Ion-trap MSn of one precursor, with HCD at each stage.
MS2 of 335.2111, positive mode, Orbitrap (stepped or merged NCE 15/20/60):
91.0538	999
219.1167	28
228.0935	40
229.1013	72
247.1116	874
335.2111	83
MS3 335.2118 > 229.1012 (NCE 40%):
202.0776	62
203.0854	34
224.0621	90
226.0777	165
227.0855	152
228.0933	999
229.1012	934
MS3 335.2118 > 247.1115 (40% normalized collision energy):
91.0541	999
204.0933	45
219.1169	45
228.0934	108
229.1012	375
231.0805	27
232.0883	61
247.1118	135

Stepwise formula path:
C22H27N2O+ -(C4H14N2O)-> C18H13+
C22H27N2O+ -(C4H12N2)-> C18H15O+
Q: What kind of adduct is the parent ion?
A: [M+H]+
Q: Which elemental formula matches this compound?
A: C22H26N2O
Q: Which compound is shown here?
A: N-{[2-(benzyloxy)-1-naphthyl]methyl}-N-[2-(dimethylamino)ethyl]amine
Q: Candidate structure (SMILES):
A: CN(C)CCNCc1c(OCc2ccccc2)ccc2ccccc12
